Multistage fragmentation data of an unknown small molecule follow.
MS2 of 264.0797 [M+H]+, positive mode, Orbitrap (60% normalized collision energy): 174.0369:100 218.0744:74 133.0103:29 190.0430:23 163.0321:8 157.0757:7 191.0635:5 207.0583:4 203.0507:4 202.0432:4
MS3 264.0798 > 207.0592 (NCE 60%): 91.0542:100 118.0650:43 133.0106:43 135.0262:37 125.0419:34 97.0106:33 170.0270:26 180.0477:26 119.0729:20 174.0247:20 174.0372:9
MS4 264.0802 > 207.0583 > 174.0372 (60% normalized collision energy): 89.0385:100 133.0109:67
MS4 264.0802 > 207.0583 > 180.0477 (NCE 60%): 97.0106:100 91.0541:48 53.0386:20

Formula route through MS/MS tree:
C12H14N3O2S+ -(C2H3NO)-> C10H11N2OS+ -(H3NO)-> C10H8NS+
C12H14N3O2S+ -(C2H3NO)-> C10H11N2OS+ -(CHN)-> C9H10NOS+
Q: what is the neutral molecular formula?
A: C12H13N3O2S
Q: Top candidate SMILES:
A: O=C(O)CNc1ncnc2sc3c(c12)CCCC3
